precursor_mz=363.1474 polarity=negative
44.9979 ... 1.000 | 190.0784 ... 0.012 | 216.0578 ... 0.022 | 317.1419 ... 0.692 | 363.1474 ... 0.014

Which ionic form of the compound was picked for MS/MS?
[M+HCOO]-
What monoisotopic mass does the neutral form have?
318.1492
Based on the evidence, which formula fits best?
C16H19FN4O2
Peak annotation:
317.1419 C16H18FN4O2-
Chemical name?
1-{[3-fluoro-4-(1H-imidazol-1-yl)phenyl]methyl}-3-(3-methyloxolan-3-yl)urea
Putative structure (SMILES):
CC1(NC(=O)NCc2ccc(-n3ccnc3)c(F)c2)CCOC1
MS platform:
Orbitrap ID-X
Energy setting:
NCE 20%
